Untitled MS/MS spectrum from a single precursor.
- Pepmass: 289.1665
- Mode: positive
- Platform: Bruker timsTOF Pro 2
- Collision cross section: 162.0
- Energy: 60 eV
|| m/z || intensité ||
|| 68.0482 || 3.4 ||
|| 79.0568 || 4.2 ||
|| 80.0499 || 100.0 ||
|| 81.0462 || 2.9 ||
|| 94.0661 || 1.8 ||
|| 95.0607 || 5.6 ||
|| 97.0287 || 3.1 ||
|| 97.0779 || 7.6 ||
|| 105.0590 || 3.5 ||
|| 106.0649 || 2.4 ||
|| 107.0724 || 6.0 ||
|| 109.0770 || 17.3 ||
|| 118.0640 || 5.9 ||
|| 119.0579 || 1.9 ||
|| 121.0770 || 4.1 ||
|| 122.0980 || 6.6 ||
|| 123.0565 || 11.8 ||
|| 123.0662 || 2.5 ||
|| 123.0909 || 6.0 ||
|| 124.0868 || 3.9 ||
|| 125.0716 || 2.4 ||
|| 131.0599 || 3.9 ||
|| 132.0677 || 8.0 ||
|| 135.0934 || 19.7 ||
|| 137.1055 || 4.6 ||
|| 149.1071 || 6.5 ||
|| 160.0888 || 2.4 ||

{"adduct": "[M+H]+", "formula": "C15H20N4O2", "smiles": "c1nn(C)c(C)c1C1OCCC1C(=O)NCc1ccc[nH]1", "name": "(2S,3S)-2-(1,5-dimethyl-1H-pyrazol-4-yl)-N-[(1H-pyrrol-2-yl)methyl]oxolane-3-carboxamide"}
